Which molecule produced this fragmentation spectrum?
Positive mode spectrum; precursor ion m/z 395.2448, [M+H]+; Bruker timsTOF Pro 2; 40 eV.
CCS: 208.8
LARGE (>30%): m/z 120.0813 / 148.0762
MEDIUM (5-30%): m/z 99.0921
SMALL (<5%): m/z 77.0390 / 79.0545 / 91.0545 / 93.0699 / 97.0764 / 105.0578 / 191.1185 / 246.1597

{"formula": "C23H30N4O2", "smiles": "Cc1cccc(C)c1NC(=O)CN1CCN(C(=O)c2cccc(N(C)C)c2)CC1"}
